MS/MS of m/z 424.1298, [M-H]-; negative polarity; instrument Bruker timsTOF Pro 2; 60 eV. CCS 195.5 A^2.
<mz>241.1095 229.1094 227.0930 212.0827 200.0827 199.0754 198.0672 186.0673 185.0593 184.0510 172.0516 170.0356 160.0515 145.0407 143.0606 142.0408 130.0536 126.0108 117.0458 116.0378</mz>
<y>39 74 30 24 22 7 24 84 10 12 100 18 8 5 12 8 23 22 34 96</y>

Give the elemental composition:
C20H20ClN7O2
SMILES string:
n1nncn1-c1cccc(C(=O)N2CCN(CC(=O)Nc3ccccc3Cl)CC2)c1
Exam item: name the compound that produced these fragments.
N-(2-chlorophenyl)-2-{4-[3-(1H-1,2,3,4-tetrazol-1-yl)benzoyl]piperazin-1-yl}acetamide
